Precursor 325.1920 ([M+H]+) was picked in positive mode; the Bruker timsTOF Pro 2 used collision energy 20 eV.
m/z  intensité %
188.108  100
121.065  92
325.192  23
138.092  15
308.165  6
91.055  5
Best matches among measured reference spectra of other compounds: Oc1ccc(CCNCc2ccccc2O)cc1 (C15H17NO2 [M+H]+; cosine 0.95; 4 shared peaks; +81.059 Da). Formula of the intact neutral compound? C20H24N2O2. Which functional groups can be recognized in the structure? lactam; methoxy; secondary amine; benzene ring. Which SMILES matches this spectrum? COc1ccccc1CNC(C)c1cccc(N2CCCC2=O)c1.
